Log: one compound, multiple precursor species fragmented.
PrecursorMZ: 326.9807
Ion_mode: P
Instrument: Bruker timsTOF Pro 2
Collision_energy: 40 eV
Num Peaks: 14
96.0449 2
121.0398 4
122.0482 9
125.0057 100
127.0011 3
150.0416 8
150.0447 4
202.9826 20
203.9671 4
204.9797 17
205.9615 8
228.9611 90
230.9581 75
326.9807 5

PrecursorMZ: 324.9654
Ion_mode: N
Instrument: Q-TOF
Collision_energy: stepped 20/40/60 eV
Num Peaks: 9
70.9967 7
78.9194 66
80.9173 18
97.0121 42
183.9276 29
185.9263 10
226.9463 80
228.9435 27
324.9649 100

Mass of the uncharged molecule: 325.9734 from 326.9807 as [M+H]+; 325.9727 from 324.9654 as [M-H]-.
Formula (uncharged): C12H11BrN2O2S. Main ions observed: from the [M+H]+ precursor, 228.9611 C7H6BrN2O2+; 202.9826 C6H8BrN2O+; 150.0416 C7H6N2O2+; 125.0057 C6H5OS+; 122.0482 C6H6N2O+. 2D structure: s1ccc(C)c1C(=O)Nc1cc(Br)c(=O)n(C)c1.
